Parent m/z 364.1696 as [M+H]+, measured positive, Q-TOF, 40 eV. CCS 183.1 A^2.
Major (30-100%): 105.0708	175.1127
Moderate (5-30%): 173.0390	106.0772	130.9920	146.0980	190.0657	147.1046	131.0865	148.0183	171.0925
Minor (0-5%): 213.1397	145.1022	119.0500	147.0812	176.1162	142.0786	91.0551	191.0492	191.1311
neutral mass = 363.1617
formula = C18H25N3O3S
smiles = Cc1ccc(C2OCCCC2NS(=O)(=O)c2cn(C(C)C)cn2)cc1
name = N-[2-(4-methylphenyl)oxan-3-yl]-1-(propan-2-yl)-1H-imidazole-4-sulfonamide
